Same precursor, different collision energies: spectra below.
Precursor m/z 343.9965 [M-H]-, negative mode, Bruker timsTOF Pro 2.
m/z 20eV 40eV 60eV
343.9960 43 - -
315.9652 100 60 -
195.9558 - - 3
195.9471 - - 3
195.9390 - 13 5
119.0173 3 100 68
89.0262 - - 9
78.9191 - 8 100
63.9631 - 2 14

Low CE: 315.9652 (C11H11BrNO3S-) most intense. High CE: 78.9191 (Br-) most intense.
1. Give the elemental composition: C13H16BrNO3S
2. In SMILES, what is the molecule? C1CC1(C)S(=O)(=O)NC1CCOc2c(Br)cccc21
3. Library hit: N-(8-bromo-3,4-dihydro-2H-1-benzopyran-4-yl)-1-methylcyclopropane-1-sulfonamide
